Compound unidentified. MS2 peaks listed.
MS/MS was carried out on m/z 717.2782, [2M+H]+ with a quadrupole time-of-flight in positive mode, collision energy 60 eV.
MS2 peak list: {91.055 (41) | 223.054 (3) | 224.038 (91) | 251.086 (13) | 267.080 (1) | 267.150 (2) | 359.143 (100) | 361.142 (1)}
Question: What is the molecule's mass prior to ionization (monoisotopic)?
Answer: 358.1351
Question: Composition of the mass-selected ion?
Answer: C38H45N4O6S2+
Question: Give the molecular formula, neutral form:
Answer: C19H22N2O3S
Question: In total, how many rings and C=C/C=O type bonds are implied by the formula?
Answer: 10
Question: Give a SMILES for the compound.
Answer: c1(CN(CC)C(=O)c2ccc(N3CCCS3(=O)=O)cc2)ccccc1
